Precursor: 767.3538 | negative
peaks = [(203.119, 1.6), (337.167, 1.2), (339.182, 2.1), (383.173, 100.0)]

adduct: [2M-H]-
formula: C20H24N4O4
fragments: 383.173 C20H23N4O4-
smiles: Cn1cc(CCC(=O)Nc2cccc(C(=O)N3CCCCC3C(=O)O)c2)cn1
instrument: Bruker timsTOF Pro 2
collision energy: 40 eV
ccs: 264.0
